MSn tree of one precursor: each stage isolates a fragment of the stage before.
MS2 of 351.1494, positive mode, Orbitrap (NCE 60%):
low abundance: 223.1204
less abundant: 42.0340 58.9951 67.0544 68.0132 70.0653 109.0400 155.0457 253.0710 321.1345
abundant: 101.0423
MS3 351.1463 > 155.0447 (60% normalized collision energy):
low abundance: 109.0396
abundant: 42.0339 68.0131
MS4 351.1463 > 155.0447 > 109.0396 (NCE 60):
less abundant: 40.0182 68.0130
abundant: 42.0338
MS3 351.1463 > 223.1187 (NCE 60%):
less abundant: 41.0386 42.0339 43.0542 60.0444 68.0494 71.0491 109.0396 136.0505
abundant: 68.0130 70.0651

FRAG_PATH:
C16H23N4O3S+ -(C6H8OS)-> C10H15N4O2+
Question: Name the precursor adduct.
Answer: [M+H]+
Question: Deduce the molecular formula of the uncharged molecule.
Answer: C16H22N4O3S
Question: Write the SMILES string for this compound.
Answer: Cc1nc(C(=O)N2CCC(NC(=O)C3CCCSC3)C2)cc(=O)[nH]1
Question: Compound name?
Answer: N-[(3R)-1-(2-methyl-6-oxo-1,6-dihydropyrimidine-4-carbonyl)pyrrolidin-3-yl]thiane-3-carboxamide
